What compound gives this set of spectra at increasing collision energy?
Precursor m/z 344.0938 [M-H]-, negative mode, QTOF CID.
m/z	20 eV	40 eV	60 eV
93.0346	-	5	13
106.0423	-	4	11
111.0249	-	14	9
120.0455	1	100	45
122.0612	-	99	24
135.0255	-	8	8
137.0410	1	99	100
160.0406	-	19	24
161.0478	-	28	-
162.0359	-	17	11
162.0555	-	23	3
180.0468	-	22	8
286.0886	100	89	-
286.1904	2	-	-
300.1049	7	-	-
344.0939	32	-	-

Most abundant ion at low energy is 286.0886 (C16H13FNO3-); at high energy it is 137.0410 (C8H6FO-).
Fragments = 286.0886 C16H13FNO3-; 180.0468 C9H7FNO2-; 162.0555 C9H8NO2-; 162.0359 C9H5FNO-; 160.0406 C9H6NO2-; 137.0410 C8H6FO-; 122.0612 C7H8NO-; 120.0455 C7H6NO-
Formula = C18H16FNO5
Smiles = O=C(O)COc1cccc(CNC(=O)C2Cc3cccc(F)c3O2)c1
